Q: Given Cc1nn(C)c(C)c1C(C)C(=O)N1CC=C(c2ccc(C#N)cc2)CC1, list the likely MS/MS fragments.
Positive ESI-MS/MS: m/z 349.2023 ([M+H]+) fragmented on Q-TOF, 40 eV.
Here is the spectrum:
349.2030 = 0.04; 194.1293 = 0.14; 137.1078 = 1.00; 123.0916 = 0.03; 82.0653 = 0.05
Ion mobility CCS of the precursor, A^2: 199.9
